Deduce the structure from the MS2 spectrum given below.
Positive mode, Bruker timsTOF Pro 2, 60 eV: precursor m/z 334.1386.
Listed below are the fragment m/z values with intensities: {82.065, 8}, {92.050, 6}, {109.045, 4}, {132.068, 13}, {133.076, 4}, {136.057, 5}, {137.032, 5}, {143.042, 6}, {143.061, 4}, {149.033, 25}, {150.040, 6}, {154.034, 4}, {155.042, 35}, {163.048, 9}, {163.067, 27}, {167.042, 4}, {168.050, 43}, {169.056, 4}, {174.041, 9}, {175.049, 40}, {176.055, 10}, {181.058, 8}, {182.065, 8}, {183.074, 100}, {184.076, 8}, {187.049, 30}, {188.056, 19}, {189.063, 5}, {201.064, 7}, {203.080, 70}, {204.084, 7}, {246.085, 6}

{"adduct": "[M+H]+", "neutral_mass": "333.1300", "formula": "C14H18F3N3O3", "rdbe": "6", "smiles": "O=C(OC1CCOC1)N1CCC(c2ncc(C(F)(F)F)[nH]2)CC1"}
